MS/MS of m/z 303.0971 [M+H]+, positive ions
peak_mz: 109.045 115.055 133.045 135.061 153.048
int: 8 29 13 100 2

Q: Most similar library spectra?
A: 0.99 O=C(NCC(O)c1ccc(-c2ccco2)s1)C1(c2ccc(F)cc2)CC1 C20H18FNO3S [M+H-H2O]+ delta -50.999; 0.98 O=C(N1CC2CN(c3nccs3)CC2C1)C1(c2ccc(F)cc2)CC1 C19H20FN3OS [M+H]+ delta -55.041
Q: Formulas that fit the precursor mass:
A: C16H15FN2OS (+3.0 ppm), C19H14N2S (+6.8 ppm), C9H12F2N8S (+8.1 ppm), C13H19FN2OS2 (-8.1 ppm), C11H18N4O2S2 (+9.0 ppm); 52 CHNOPSFCl formulas within 10 ppm
Q: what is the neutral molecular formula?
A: C16H15FN2OS
Q: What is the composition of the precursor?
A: C16H16FN2OS+
Q: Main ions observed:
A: 135.061 C9H8F+; 133.045 C9H6F+; 115.055 C9H7+; 109.045 C7H6F+
Q: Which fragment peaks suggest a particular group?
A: 109.045 = fluorobenzyl
Q: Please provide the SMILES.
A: O=C(Nc1nc(C2CC2)cs1)C1(c2ccc(F)cc2)CC1
Q: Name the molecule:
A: N-(4-cyclopropyl-1,3-thiazol-2-yl)-1-(4-fluorophenyl)cyclopropane-1-carboxamide
Q: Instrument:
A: Bruker timsTOF Pro 2
Q: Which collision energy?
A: 40 eV
Q: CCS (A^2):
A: 171.0
